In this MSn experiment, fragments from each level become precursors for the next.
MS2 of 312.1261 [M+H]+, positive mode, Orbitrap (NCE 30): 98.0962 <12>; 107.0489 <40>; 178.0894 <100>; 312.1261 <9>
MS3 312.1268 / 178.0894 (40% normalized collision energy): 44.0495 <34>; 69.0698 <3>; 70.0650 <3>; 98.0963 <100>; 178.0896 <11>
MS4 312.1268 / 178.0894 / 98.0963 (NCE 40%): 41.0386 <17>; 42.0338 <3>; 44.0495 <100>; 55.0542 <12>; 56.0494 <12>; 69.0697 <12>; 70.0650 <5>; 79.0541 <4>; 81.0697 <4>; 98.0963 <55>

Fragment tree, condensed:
C15H22NO4S+, minus C8H6O2 gives C7H16NO2S+, minus CH4O2S gives C6H12N+
Question: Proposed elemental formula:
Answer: C15H21NO4S
Question: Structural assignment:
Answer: CS(=O)(=O)C1CCCN(C(=O)Cc2ccc(O)cc2)CC1
